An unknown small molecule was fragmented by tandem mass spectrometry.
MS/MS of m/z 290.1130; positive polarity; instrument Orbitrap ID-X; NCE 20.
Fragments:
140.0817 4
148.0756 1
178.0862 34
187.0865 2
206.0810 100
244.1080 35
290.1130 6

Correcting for [M+H]+, the parent compound comes out at 290.1130 - 1.0073 = 289.1057 Da.
Candidate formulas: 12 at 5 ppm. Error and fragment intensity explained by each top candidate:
C8H16N7O3P +1.7 ppm, 80%
C14H15N3O4 -1.8 ppm, 100%
C7H21ClN5O3P -4.6 ppm, 77%
Most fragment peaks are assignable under C14H15N3O4, so it is kept (-1.8 ppm, RDBE 9).
Fragments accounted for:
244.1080 C13H14N3O2+, loss of formic acid (or H2O + CO) (CH2O2)
206.0810 C11H12NO3+, loss of C3H4N2O
178.0862 C10H12NO2+, loss of C4H4N2O2
140.0817 C6H10N3O+, loss of C8H6O3
These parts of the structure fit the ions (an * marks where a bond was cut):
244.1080 *C1c2ccccc2OCCN1Cc1noc(C)n1
206.0810 *CN1CCOc2ccccc2C1C(=O)O
178.0862 *C(=O)C1c2ccccc2OCCN1*
140.0817 *CCN(*)Cc1noc(C)n1
Assigned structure Cc1nc(CN2CCOc3ccccc3C2C(=O)O)no1; molecular formula C14H15N3O4.
